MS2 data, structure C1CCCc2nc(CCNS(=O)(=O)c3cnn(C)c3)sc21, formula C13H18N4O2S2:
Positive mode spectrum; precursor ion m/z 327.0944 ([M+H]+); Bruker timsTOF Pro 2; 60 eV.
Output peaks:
peak(70.996, 86) peak(77.039, 349) peak(79.055, 543) peak(81.045, 211)[C4H5N2+] peak(85.011, 159) peak(97.040, 237) peak(111.027, 127) peak(112.031, 111) peak(113.042, 178) peak(120.081, 70) peak(125.030, 583)[C6H7NS+] peak(126.037, 391)[C6H8NS+] peak(138.037, 924)[C7H8NS+] peak(145.007, 998)[C4H5N2O2S+] peak(152.053, 802)[C8H10NS+] peak(153.060, 1000)[C8H11NS+] peak(154.068, 434)[C8H12NS+] peak(166.069, 877)[C9H12NS+]
